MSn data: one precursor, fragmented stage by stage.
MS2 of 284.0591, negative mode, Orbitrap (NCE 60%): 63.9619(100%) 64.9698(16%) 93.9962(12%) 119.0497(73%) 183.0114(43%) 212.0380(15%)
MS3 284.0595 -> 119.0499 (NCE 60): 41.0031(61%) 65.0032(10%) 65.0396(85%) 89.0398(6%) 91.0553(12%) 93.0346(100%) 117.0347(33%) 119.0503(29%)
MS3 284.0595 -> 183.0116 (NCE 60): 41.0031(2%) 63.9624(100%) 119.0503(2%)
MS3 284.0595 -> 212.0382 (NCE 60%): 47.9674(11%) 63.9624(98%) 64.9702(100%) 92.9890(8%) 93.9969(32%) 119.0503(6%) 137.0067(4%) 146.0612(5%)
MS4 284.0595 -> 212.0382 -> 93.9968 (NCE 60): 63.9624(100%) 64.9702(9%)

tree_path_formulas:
C12H14NO5S- -(C4H7NO4S)-> C8H7O-
C12H14NO5S- -(C4H7NO2)-> C8H7O3S-
C12H14NO5S- -(C3H4O2)-> C9H10NO3S- -(C8H6O)-> CH4NO2S-
The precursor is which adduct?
[M-H]-
Formula:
C12H15NO5S
SMILES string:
OC(=O)C(C)N(C)S(=O)(=O)c1ccc2c(c1)CCO2
Compound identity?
2-(N-methyl-2,3-dihydro-1-benzofuran-5-sulfonamido)propanoic acid
